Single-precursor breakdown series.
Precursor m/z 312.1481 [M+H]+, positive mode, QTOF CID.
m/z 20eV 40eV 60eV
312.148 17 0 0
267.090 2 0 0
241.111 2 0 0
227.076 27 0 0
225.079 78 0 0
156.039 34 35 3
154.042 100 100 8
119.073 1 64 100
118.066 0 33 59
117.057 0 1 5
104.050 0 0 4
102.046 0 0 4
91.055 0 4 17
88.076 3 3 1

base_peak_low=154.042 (C8H9ClN+); base_peak_high=119.073 (C8H9N+)
FRAGMENTS: 225.079 C11H14ClN2O+; 154.042 C8H9ClN+; 119.073 C8H9N+; 118.066 C8H8N+; 91.055 C7H7+
FORMULA: C15H22ClN3O2
SMILES: CCNC(=O)NCC(c1ccc(Cl)cc1)N1CCOCC1
